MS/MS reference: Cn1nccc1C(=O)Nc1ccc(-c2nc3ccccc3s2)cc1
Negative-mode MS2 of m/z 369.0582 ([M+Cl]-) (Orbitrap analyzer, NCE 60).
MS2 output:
41.998 -> 23
54.034 -> 100
80.980 -> 11
81.045 -> 87
225.048 -> 16
251.027 -> 15
